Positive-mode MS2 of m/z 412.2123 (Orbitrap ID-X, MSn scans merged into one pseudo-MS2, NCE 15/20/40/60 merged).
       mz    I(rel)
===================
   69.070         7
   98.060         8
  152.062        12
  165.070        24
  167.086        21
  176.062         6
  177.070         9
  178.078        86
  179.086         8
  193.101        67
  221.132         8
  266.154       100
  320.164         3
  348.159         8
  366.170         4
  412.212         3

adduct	[M+H]+
neutral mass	411.2046
formula	C24H29NO5
class	Benzene and substituted derivatives / Biphenyls and derivatives
smiles	c1(-c2ccc(CC(CC(C)C(=O)OCC)NC(=O)CCC(=O)O)cc2)ccccc1
name	Sacubitril
